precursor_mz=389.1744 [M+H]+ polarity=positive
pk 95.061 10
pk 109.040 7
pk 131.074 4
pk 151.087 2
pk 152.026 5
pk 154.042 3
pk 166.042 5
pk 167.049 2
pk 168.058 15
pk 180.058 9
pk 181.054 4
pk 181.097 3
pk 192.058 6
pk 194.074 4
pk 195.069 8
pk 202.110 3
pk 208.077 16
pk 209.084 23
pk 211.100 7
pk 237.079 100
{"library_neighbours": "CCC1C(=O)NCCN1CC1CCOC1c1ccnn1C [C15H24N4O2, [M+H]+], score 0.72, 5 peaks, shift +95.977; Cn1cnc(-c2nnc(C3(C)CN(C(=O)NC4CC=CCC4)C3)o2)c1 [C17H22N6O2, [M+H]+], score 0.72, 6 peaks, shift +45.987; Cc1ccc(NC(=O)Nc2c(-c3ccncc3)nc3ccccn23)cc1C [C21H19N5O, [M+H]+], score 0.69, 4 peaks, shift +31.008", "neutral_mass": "388.1666", "formula": "C20H25ClN4O2", "rdbe": "10", "groups": "amide; aniline nitrogen; benzene ring; piperazine; pyrazole; aryl chloride", "smiles": "Cn1cc(C2OCCC2C(=O)N2CCN(c3cc(Cl)ccc3C)CC2)cn1", "instrument": "Bruker timsTOF Pro 2", "collision_energy": "40 eV", "ccs": "195.6"}
